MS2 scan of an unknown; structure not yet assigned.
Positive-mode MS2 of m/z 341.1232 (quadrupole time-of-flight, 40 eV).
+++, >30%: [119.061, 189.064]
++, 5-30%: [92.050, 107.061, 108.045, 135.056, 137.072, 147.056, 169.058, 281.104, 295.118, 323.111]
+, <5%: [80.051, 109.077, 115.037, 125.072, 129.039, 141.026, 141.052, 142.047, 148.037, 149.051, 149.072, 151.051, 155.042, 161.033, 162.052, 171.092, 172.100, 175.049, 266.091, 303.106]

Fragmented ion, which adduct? [M+H]+. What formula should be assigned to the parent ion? C15H16F3N4O2+. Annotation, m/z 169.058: C8H7F2N2+. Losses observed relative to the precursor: H2O (water) to 323.111. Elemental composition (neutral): C15H15F3N4O2. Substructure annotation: amide, alcohol, pyridine, pyrazole, trifluoromethyl. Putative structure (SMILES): O=C(Cn1nc(C(F)(F)F)c2c1CCC2)Nc1cnccc1CO.
